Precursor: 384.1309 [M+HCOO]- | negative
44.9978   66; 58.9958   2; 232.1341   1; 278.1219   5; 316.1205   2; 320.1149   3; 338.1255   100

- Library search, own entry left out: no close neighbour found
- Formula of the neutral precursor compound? C17H25NO2S2
- Assign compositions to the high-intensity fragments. 338.1255 C17H24NO2S2-, 320.1149 C17H22NOS2-, 278.1219 C15H20NO2S-
- Which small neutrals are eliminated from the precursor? CH2O2 (formic acid from the adduct) to 338.1255
- Total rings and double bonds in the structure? 6
- Resolved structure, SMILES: CC(C)(C)c1ccc(C(=O)NCC2(O)CSCCSC2)cc1
- Which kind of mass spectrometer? Orbitrap ID-X
- Collision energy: NCE 20%
